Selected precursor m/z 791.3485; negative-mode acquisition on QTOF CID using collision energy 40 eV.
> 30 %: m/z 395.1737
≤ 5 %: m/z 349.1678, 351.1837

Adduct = [2M-H]-
Formula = C21H24N4O4
Rdbe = 12
Smiles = Cn1nc(C(=O)Nc2cccc(C(=O)N3CCCCC3C(=O)O)c2)cc1C1CC1
